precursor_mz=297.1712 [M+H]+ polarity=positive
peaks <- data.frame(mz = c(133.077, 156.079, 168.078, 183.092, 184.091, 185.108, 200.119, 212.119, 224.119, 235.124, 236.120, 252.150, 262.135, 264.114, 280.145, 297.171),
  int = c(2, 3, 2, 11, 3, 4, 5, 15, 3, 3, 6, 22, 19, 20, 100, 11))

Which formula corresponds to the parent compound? C17H20N4O
What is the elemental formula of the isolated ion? C17H21N4O+
MS2 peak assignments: 280.145 C17H18N3O+, 264.114 C16H14N3O+, 252.150 C16H18N3+
Loss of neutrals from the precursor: H3N (ammonia) to 280.145; CH3NO (formamide (or NH3 + CO)) to 252.150
Structure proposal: CCc1cc(N2CCC(C(N)=O)C2)nnc1-c1ccccc1
MS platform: Bruker timsTOF Pro 2
Which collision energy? 40 eV
Collision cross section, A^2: 174.6
